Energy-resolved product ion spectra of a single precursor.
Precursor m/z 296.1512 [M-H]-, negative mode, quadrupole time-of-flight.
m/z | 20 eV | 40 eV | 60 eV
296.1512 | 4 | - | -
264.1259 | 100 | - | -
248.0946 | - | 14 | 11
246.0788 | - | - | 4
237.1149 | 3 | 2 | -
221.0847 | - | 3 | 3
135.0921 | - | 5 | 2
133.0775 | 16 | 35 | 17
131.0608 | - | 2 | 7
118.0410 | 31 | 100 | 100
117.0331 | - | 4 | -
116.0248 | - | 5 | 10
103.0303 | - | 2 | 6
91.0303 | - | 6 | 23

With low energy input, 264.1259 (C15H14N5-) is the prominent product ion; with high energy input, 118.0410 (C6H4N3-) is.
{"fragments": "264.1259 C15H14N5-; 248.0946 C14H10N5-; 133.0775 C8H9N2-; 118.0410 C6H4N3-; 116.0248 C6H2N3-; 91.0303 C5H3N2-", "formula": "C16H19N5O", "name": "5-[(2S,4R)-2-(4,5-dimethyl-1H-imidazol-2-yl)-4-methoxypyrrolidin-1-yl]pyridine-2-carbonitrile", "smiles": "COC1CC(c2nc(C)c(C)[nH]2)N(c2ccc(C#N)nc2)C1"}
